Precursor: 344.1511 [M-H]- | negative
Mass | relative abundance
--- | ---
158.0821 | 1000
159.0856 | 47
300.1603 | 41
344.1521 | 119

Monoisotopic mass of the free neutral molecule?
345.1576
Candidate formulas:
C19H23NO5 (+2.2 ppm), C17H28FNOS2 (-3.6 ppm), C10H28N5O4PS (-4.6 ppm), C12H20FN7O4 (+6.7 ppm), C9H25Cl2N9O (+7.1 ppm); 50 CHNOPSFCl formulas within 10 ppm
What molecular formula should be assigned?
C19H23NO5
Precursor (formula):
C19H22NO5-
Note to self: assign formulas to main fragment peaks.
300.1603 C18H22NO3-, 158.0821 C7H12NO3-
Identify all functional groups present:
carboxylic acid, amide, benzene ring, furan
Which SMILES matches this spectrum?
C1COCCC1N(CC(=O)O)C(=O)Cc1coc2cc(C)c(C)cc12
Identity:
2-[2-(5,6-dimethyl-1-benzofuran-3-yl)-N-(oxan-4-yl)acetamido]acetic acid
MS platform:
Bruker timsTOF Pro 2
CE:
20 eV
Collision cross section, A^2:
190.4
